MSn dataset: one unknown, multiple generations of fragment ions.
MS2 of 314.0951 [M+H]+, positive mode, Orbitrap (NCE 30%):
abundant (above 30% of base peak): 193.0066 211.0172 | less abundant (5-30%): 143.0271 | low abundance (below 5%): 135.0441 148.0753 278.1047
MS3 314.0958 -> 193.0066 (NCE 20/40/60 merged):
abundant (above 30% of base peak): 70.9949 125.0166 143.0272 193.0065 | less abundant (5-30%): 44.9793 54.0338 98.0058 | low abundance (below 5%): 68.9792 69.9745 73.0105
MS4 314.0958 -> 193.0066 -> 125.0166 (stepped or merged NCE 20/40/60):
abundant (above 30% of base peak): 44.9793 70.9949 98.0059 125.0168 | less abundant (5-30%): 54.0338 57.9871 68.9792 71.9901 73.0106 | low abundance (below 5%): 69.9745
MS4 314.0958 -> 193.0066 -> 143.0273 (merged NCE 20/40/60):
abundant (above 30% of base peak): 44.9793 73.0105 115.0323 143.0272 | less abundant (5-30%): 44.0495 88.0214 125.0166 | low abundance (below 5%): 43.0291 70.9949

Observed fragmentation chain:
C16H16N3O2S+ -(C8H11N)-> C8H5N2O2S+ -(C3O2)-> C5H5N2S+
- Identify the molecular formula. C16H15N3O2S
- Please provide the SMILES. CCN(C(=O)c1cnc2scc(C)n2c1=O)c1ccccc1
